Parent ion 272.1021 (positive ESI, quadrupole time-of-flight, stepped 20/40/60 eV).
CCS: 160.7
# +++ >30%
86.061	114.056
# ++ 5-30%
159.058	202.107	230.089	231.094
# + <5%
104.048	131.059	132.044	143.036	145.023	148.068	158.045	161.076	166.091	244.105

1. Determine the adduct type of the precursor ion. [M+H]+
2. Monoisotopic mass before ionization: 271.0957
3. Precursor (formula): C14H14N3O3+
4. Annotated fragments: 230.089 C12H12N3O2+; 158.045 C9H6N2O+; 86.061 C4H8NO+
5. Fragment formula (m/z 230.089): C12H12N3O2+
6. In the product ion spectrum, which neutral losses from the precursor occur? C2H2O (ketene) to 230.089
7. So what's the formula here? C14H13N3O3
8. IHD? 10
9. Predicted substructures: amide; benzene ring; furan
10. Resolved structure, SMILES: CC(=O)N(C)Cc1nc(-c2cc3ccccc3o2)no1
